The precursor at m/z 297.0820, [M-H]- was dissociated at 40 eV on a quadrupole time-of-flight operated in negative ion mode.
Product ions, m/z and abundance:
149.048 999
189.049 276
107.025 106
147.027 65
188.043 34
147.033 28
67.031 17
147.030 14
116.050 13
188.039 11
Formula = C15H14N4OS
Rdbe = 11
Smiles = c1(NC(=O)Cn2cccn2)nc(-c2ccc(C)cc2)cs1
Name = N-[4-(4-methylphenyl)-1,3-thiazol-2-yl]-2-(1H-pyrazol-1-yl)acetamide
